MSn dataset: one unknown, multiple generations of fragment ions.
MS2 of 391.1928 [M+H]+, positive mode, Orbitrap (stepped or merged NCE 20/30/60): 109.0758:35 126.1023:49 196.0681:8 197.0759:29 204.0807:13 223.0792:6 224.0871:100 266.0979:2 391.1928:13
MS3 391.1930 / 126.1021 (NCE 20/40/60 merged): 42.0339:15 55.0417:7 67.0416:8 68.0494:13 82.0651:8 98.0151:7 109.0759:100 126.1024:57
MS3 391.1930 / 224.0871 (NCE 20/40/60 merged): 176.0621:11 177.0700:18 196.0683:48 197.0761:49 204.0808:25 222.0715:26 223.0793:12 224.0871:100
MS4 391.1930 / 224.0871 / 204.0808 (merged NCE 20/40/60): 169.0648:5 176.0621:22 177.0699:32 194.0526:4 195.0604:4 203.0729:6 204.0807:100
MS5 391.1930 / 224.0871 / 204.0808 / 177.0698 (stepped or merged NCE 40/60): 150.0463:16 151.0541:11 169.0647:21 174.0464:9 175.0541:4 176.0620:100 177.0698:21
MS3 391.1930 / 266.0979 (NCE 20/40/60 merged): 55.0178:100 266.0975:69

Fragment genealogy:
C23H24FN4O+, minus C17H12FNO gives C6H12N3+
C23H24FN4O+, minus C8H13N3O gives C15H11FN+, minus FH gives C15H10N+, minus CHN gives C14H9+
C23H24FN4O+, minus C6H11N3 gives C17H13FNO+
Formula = C23H23FN4O
Smiles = Cn1cc(CCNC(=O)CCc2c(-c3ccccc3)[nH]c3ccc(F)cc23)cn1
